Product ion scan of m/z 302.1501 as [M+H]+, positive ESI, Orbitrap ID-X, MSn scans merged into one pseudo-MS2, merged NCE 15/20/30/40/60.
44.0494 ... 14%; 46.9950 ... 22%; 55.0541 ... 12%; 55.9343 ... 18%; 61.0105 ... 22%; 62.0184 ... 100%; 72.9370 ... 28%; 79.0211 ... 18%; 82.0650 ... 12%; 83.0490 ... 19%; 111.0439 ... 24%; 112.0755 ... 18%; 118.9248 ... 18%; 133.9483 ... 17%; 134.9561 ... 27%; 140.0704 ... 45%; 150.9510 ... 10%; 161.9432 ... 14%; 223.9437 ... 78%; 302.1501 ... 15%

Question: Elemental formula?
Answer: C16H19N3O3
Question: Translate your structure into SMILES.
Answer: CCOc1ccc(-c2noc(C34CNCC3COC4)n2)cc1
